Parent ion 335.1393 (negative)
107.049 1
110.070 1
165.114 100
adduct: [M+Cl]-
formula: C15H20N6O
fragments: 165.114 C8H13N4-
smiles: Cc1cncc(NC(=O)N2CCN(C)C(c3ncc[nH]3)C2)c1
name: 3-(1H-imidazol-2-yl)-4-methyl-N-(5-methylpyridin-3-yl)piperazine-1-carboxamide
instrument: Bruker timsTOF Pro 2
collision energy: 40 eV
ccs: 193.1
